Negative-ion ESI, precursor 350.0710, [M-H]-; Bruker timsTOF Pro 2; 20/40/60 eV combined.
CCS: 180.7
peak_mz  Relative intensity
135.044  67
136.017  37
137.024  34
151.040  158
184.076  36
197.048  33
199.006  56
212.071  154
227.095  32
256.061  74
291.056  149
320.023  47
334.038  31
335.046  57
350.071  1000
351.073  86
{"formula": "C16H17NO6S", "smiles": "O(C)c1cc(C)c(S(=O)(=O)Nc2ccc(C(=O)O)cc2)cc1OC"}
